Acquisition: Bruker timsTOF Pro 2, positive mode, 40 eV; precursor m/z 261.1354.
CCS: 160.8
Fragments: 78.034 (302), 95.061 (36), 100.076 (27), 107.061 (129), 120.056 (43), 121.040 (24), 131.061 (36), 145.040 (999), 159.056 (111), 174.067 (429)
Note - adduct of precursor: [M+H]+. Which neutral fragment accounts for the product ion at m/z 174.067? C4H9NO. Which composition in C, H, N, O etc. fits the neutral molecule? C13H16N4O2. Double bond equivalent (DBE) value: 8. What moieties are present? amide; aniline nitrogen; pyridine; pyrimidine. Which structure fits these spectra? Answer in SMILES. CC(C)NC(=O)CNc1cc(=O)n2ccccc2n1. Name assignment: 2-({4-oxo-4H-pyrido[1,2-a]pyrimidin-2-yl}amino)-N-(propan-2-yl)acetamide.
